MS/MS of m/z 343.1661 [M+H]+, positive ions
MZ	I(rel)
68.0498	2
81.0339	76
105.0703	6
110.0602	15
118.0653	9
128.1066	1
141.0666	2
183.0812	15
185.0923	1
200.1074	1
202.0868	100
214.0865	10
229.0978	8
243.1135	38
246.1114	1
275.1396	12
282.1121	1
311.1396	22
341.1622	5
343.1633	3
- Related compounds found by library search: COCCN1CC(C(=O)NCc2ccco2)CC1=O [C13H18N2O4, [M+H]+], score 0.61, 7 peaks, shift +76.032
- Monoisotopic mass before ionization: 342.1580
- Empirical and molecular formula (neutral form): C19H22N2O4
- Annotate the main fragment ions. 311.1396 C18H19N2O3+; 243.1135 C14H15N2O2+; 202.0868 C12H12NO2+; 110.0602 C6H8NO+; 81.0339 C5H5O+
- Which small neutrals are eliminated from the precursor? CH4O (methanol) to 311.1396
- Anyone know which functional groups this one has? amide; lactam; methoxy; benzene ring; furan
- Which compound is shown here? 1-[(furan-2-yl)methyl]-N-{[2-(methoxymethyl)phenyl]methyl}-5-oxopyrrolidine-3-carboxamide
- What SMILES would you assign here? COCc1ccccc1CNC(=O)C1CC(=O)N(Cc2ccco2)C1
- Instrument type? Bruker timsTOF Pro 2
- Collision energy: 20 eV
- Collision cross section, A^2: 174.9
